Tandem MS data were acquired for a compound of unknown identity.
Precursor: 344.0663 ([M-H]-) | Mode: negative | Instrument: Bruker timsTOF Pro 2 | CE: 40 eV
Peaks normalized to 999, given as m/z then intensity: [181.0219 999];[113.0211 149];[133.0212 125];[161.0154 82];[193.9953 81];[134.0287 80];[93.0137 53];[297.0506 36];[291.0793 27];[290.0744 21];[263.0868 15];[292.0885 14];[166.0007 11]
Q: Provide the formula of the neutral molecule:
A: C17H13F2N3OS
Q: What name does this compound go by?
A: N-[5-(2,4-dimethylphenyl)-1,3,4-thiadiazol-2-yl]-2,4-difluorobenzamide
Q: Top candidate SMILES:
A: Cc1ccc(-c2nnc(NC(=O)c3ccc(F)cc3F)s2)c(C)c1
